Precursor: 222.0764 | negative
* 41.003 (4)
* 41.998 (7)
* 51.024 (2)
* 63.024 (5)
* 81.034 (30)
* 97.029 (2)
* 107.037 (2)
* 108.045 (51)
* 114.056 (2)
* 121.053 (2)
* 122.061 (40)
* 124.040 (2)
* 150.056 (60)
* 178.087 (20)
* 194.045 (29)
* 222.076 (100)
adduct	[M-H]-
formula	C11H13NO4
fragments	194.045 C9H8NO4-; 178.087 C10H12NO2-; 150.056 C8H8NO2-; 122.061 C7H8NO-; 108.045 C6H6NO-; 81.034 C5H5O-; 63.024 C5H3-; 41.998 CNO-
diagnostic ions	41.998 = cyanate
smiles	Cc1occc1C(=O)NC1(C(=O)O)CCC1
instrument	Orbitrap ID-X, MSn scans merged into one pseudo-MS2
collision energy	NCE 20/30/40/60 merged
